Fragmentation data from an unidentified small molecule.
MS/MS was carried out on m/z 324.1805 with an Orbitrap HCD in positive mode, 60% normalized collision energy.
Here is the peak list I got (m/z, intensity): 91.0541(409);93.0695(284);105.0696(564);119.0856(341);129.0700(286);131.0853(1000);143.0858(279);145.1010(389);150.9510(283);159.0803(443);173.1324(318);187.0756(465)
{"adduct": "[M+NH4]+", "formula": "C17H22O5", "smiles": "C1CC(OC(C)=O)C2(C)CC3(O)OC(=O)C(C)=C3CC2C1=C", "name": "(9a-hydroxy-3,8a-dimethyl-5-methylidene-2-oxo-4,4a,6,7,8,9-hexahydrobenzo[f][1]benzofuran-8-yl) acetate", "main_family": "Apiaceae"}
